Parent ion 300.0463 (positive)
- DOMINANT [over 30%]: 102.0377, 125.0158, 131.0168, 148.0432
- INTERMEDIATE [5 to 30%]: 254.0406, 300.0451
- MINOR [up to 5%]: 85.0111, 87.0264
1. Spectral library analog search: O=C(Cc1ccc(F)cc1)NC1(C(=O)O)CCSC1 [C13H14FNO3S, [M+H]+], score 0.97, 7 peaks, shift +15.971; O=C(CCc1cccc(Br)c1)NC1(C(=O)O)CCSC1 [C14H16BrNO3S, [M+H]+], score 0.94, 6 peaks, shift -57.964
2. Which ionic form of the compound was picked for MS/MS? [M+H]+
3. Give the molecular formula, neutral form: C13H14ClNO3S
4. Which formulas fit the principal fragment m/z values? 148.0432 C5H10NO2S+, 125.0158 C7H6Cl+, 102.0377 C4H8NS+
5. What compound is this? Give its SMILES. O=C(Cc1cccc(Cl)c1)NC1(C(=O)O)CCSC1
6. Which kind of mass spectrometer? Bruker timsTOF Pro 2
7. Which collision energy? 20 eV
8. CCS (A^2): 161.7
